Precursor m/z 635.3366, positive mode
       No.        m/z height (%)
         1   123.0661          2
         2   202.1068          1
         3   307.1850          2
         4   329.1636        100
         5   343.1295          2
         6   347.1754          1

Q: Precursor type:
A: [2M+Na]+
Q: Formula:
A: C17H23FN2O2
Q: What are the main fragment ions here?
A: 329.1636 C17H23FN2NaO2+
Q: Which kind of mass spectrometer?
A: Bruker timsTOF Pro 2
Q: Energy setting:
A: stepped 20/40/60 eV
Q: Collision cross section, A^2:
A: 242.3
